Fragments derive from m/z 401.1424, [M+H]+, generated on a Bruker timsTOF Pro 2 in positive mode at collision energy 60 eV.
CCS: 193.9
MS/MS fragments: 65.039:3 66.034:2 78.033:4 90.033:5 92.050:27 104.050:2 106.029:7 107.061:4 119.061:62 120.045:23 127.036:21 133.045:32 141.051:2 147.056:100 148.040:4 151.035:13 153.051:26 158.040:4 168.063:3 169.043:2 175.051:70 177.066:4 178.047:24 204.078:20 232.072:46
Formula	C20H18F2N4O3
Smiles	Cc1c(C(=O)N2CCc3c(F)ccc(F)c3C2)cnc2c1c(=O)n(C)c(=O)n2C
